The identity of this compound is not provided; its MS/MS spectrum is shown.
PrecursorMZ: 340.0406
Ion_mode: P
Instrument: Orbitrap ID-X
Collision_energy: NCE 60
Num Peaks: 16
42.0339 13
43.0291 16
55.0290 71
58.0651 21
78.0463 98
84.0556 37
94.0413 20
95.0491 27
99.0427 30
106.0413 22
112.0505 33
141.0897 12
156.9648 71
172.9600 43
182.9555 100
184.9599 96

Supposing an [M+H]+ ion, M works out to 340.0406 - 1.0073 = 339.0333 Da.
Allowing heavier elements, C12H14BrN5O2 fits at +0.7 ppm (RDBE 8).
The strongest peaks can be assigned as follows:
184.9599 C7H6BrO+, loss of C5H9N5O
172.9600 C6H6BrO+, loss of C6H9N5O
156.9648 C6H6Br+, loss of C6H9N5O2
106.0413 C7H6O+, loss of C5H9BrN5O
95.0491 C6H7O+, loss of C6H8BrN5O
94.0413 C6H6O+, loss of C6H9BrN5O
78.0463 C6H6+, loss of C6H9BrN5O2
42.0339 C2H4N+, loss of C10H11BrN4O2
Match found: C12H14BrN5O2 / CCCn1nnnc1NC(=O)COc1ccc(Br)cc1
